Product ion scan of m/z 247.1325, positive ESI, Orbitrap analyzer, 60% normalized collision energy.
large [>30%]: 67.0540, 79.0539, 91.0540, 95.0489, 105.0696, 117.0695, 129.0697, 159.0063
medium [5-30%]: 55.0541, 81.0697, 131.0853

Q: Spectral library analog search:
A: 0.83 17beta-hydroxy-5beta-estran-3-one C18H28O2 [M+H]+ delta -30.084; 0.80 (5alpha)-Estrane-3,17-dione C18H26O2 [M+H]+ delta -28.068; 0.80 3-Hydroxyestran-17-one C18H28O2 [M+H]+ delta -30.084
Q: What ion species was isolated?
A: [M+H-H2O]+
Q: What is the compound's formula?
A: C15H20O4
Q: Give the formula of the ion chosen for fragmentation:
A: C15H19O3+
Q: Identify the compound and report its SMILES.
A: C=C1C(=O)OCC1CC=C(C)CC1CC(C)C(=O)O1
Q: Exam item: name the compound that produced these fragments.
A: (4R)-3-methylidene-4-[(E)-3-methyl-4-(4-methyl-5-oxooxolan-2-yl)but-2-enyl]oxolan-2-one
Q: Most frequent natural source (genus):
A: Anthemis
